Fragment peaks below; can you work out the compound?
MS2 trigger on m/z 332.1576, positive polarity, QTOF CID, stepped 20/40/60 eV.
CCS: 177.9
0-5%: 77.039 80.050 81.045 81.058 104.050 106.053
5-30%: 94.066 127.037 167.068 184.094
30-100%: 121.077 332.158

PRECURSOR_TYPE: [M+H]+. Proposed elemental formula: C18H19F2N3O. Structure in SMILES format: O=C(C1CCCc2[nH]ncc21)N1CC(Cc2ccc(F)cc2F)C1.
